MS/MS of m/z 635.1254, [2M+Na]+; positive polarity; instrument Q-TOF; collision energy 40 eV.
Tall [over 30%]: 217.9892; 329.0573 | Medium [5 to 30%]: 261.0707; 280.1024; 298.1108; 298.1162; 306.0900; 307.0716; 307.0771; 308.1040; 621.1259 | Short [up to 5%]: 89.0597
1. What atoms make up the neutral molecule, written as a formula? C14H14N2O4S
2. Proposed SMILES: O=C(O)C1CCCCN1C(=O)c1ncoc1-c1cccs1
